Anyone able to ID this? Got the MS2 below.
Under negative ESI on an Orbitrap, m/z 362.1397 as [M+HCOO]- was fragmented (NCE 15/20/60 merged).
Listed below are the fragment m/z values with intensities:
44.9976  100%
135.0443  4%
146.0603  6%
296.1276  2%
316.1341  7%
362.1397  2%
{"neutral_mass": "317.1427", "fragments": "316.1341 C18H19FNO3-", "formula": "C18H20FNO3", "rdbe": "9", "groups": "amide, alcohol, benzene ring, furan, aryl fluoride", "smiles": "O=C(CCc1ccccc1F)NCC1(O)CCCc2occc21"}
